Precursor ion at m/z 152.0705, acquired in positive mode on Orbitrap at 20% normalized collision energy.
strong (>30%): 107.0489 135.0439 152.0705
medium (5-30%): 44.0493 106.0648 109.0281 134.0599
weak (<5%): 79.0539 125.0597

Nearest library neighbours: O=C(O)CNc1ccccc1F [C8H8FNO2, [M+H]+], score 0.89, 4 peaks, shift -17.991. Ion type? [M+H-H2O]+. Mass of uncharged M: 169.0739. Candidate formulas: C8H11NO3 (-0.6 ppm), C6H13F2NS (+0.7 ppm). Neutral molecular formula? C8H11NO3. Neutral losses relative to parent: H3N (ammonia) to 135.0439; H2O (water) to 134.0599. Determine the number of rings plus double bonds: 4. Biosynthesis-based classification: Alkaloids; Tyrosine alkaloids. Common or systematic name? norepinephrine. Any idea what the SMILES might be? NCC(O)c1ccc(O)c(O)c1. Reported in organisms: Vicia faba, Portulaca oleracea, Homo sapiens and 1 more.
